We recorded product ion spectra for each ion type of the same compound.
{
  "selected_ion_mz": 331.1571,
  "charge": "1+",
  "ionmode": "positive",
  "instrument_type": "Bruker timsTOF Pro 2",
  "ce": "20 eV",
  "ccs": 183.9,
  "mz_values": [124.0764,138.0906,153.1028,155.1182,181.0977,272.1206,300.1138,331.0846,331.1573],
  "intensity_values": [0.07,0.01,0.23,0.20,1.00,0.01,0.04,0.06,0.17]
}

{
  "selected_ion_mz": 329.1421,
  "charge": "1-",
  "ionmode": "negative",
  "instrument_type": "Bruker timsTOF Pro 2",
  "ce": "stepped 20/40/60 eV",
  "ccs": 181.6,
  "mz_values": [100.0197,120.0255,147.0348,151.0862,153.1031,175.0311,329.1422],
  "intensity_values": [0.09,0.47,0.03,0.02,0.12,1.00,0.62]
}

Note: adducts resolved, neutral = 330.1498 from 331.1571 as [M+H]+, 330.1494 from 329.1421 as [M-H]-.
Which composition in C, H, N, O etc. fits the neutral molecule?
C17H19FN4O2
Main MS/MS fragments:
from the [M-H]- precursor, 175.0311 C9H4FN2O-; 153.1031 C8H13N2O-; 147.0348 C8H4FN2-; 120.0255 C7H3FN-; 100.0197 C7H2N-
Inferred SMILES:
CN1CC2C(CCCN2C(=O)NCc2ccc(C#N)c(F)c2)C1=O
